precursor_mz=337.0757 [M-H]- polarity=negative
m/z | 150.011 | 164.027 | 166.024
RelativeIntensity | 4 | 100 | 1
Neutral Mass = 338.0833
Formula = C16H16ClFN2O3
Fragments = 164.027 C9H7ClN-; 150.011 C8H5ClN-
Smiles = Cn1c(C(=O)N2CCC(CF)(C(=O)O)C2)c(Cl)c2ccccc21
Name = 1-(3-chloro-1-methyl-1H-indole-2-carbonyl)-3-(fluoromethyl)pyrrolidine-3-carboxylic acid
Instrument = Bruker timsTOF Pro 2
Collision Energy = 40 eV
Ccs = 175.9
